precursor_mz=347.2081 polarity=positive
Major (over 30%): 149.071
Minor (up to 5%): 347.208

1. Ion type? [M+H]+
2. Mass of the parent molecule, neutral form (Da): 346.2005
3. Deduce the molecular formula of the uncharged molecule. C18H26N4O3
4. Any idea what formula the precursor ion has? C18H27N4O3+
5. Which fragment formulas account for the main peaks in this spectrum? 149.071 C8H9N2O+
6. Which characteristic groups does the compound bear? amide; piperidine; pyrazole
7. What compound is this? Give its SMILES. NC(=O)C1CCC(C2CCN(C(=O)c3cc4n(n3)CCCC4)CC2)O1
8. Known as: (2R,5S)-5-(1-{4H,5H,6H,7H-pyrazolo[1,5-a]pyridine-2-carbonyl}piperidin-4-yl)oxolane-2-carboxamide
9. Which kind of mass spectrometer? Bruker timsTOF Pro 2
10. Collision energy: 40 eV
11. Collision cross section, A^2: 183.1
